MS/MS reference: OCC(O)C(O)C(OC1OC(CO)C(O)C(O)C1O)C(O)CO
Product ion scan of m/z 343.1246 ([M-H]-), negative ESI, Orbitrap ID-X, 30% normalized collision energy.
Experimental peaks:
[89.024  100.0 = C3H5O3-; 59.013  47.8 = C2H3O2-; 119.035  39.0 = C4H7O4-; 101.024  34.5 = C4H5O3-; 71.013  31.0 = C3H3O2-; 113.024  23.4 = C5H5O3-; 179.056  10.3 = C6H11O6-; 143.035  4.7 = C6H7O4-; 161.045  4.2 = C6H9O5-; 131.035  3.8 = C5H7O4-; 149.045  3.0 = C5H9O5-; 73.029  2.6 = C3H5O2-; 85.029  2.4 = C4H5O2-; 163.061  2.3 = C6H11O5-; 181.072  2.1 = C6H13O6-; 343.124  2.1 = C12H23O11-]
